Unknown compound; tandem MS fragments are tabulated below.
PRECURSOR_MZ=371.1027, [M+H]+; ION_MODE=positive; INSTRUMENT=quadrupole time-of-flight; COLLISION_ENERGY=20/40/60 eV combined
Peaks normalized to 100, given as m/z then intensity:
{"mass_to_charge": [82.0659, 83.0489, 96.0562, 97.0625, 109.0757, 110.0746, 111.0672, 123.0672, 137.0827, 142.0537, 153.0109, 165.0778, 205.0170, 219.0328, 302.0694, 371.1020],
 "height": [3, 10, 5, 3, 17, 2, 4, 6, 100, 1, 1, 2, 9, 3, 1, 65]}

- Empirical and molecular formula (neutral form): C17H15ClN6O2
- Top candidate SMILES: Cc1cc(Cl)cc2cc(-c3noc(C4Cn5cnnc5CN4C)n3)oc12
